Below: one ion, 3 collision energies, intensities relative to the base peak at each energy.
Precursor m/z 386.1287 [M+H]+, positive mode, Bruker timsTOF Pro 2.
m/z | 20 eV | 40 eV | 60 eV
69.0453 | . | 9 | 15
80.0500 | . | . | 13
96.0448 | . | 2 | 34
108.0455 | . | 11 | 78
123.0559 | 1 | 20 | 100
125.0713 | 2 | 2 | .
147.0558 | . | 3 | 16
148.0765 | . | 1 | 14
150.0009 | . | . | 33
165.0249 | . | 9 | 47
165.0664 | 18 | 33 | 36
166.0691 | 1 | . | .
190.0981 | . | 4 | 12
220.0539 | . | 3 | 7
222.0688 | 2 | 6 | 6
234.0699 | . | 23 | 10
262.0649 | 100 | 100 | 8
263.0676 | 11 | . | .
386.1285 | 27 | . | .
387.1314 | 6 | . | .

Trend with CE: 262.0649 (C12H12N3O2S+) dominant early, 123.0559 (C6H7N2O+) dominant late.
1. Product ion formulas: 262.0649 C12H12N3O2S+, 234.0699 C11H12N3OS+, 190.0981 C10H12N3O+, 165.0664 C8H9N2O2+, 165.0249 C6H5N4S+, 147.0558 C8H7N2O+, 123.0559 C6H7N2O+, 108.0455 C6H6NO+
2. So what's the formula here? C18H19N5O3S
3. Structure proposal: COc1ccc(-n2c(C)nnc2SCC(=O)NCc2ncccc2O)cc1
